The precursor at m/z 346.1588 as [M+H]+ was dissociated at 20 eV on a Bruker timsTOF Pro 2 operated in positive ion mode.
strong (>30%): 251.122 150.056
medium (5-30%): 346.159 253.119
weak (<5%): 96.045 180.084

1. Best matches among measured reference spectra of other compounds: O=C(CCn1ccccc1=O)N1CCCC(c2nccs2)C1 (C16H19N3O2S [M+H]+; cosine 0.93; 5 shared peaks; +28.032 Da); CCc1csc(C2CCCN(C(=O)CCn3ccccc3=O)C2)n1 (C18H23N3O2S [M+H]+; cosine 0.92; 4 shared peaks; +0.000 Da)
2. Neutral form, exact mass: 345.1511
3. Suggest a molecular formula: C18H23N3O2S
4. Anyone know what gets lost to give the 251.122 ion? C5H5NO
5. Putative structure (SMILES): Cc1nc(C2CCCN(C(=O)CCn3ccccc3=O)C2)sc1C
6. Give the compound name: 1-{3-[3-(4,5-dimethyl-1,3-thiazol-2-yl)piperidin-1-yl]-3-oxopropyl}-1,2-dihydropyridin-2-one
